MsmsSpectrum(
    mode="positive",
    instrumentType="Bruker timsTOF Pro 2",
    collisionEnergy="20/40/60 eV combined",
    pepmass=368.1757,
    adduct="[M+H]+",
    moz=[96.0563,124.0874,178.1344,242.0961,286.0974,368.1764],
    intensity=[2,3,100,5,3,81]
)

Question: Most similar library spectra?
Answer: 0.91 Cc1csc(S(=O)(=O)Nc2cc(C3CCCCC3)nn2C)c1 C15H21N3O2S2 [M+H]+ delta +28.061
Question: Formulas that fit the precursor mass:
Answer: C10H24F3N5O6 (+1.5 ppm), C16H25N5O3S (+1.7 ppm), C14H27F5NO2P (-4.2 ppm), C15H27ClF5NO (-4.7 ppm); 57 CHNOPSFCl formulas within 10 ppm
Question: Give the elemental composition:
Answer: C16H25N5O3S
Question: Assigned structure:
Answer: COCCn1cc(S(=O)(=O)Nc2cc(C3CCCCC3)nn2C)cn1
